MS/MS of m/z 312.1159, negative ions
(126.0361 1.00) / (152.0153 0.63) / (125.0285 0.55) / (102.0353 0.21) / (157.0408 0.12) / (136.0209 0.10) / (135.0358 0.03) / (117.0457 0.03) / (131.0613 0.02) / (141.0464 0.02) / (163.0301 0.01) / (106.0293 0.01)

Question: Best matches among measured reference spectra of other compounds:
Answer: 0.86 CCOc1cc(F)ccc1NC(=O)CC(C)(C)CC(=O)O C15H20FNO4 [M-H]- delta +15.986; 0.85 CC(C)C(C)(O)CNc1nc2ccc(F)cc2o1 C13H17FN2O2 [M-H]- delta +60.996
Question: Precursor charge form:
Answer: [M-H]-
Question: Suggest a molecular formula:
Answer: C17H16FN3O2
Question: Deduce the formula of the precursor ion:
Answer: C17H15FN3O2-
Question: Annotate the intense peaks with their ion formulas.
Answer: 157.0408 C9H5N2O-; 152.0153 C7H3FNO2-; 136.0209 C7H3FNO-; 126.0361 C6H5FNO-; 125.0285 C6H4FNO-; 102.0353 C7H4N-
Question: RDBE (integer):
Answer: 11
Question: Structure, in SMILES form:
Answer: N(C(=O)CNc1ccc(C#N)cc1)c1ccc(F)cc1OCC
Question: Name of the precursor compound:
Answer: 2-[(4-cyanophenyl)amino]-N-(2-ethoxy-4-fluorophenyl)acetamide
Question: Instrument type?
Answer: Bruker timsTOF Pro 2
Question: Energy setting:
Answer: 40 eV
Question: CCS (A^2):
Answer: 175.6
